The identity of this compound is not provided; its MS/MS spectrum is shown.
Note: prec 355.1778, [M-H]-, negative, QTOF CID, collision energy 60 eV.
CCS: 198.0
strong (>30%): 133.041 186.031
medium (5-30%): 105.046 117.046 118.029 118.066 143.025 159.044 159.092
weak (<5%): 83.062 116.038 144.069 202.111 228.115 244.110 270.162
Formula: C19H24N4O3
Groups: amide; benzene ring; piperidine
Smiles: n1oc(-c2ccc(NC(=O)C3CCCCN3C(C)=O)cc2)nc1C(C)C
Name: 1-acetyl-N-{4-[3-(propan-2-yl)-1,2,4-oxadiazol-5-yl]phenyl}piperidine-2-carboxamide
